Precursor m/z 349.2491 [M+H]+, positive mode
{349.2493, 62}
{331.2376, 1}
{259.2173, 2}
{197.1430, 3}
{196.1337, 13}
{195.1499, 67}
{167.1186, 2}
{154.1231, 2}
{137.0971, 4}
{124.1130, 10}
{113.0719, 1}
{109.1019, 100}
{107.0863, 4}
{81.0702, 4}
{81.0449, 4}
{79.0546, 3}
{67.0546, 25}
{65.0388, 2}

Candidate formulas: C13H32N8OS (-0.4 ppm), C20H32N2O3 (+1.5 ppm), C19H37ClO3 (-3.7 ppm); 16 CHNOPSFCl formulas within 10 ppm. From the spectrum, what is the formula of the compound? C20H32N2O3. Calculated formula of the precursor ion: C20H33N2O3+. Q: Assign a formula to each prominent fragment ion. 196.1337 C11H18NO2+, 195.1499 C11H19N2O+, 137.0971 C9H13O+, 124.1130 C8H14N+, 109.1019 C8H13+, 81.0702 C6H9+, 81.0449 C4H5N2+, 67.0546 C5H7+. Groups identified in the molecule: amide; methoxy; pyrrolidine. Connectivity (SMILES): COCC(=O)N1CC2(CCC2)CC1CNC(=O)C12CCCC1CCC2. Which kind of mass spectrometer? Bruker timsTOF Pro 2. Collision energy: 20/40/60 eV combined. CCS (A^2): 190.7.
